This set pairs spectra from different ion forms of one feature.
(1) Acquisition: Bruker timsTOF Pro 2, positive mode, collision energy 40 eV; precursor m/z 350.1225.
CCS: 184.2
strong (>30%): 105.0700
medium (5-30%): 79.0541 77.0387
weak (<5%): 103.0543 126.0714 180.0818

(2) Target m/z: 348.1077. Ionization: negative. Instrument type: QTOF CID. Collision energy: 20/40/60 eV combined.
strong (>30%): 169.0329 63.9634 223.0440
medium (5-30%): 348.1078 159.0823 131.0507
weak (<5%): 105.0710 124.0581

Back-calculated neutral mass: 349.1152 from 350.1225 as [M+H]+; 349.1150 from 348.1077 as [M-H]-.
1. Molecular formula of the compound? C18H20FNO3S
2. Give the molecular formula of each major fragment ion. from the [M+H]+ precursor, 105.0700 C8H9+, 103.0543 C8H7+, 79.0541 C6H7+, 77.0387 C6H5+
3. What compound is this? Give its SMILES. C(CC(=O)Nc1cc(C)ccc1F)S(=O)(=O)Cc1cccc(C)c1
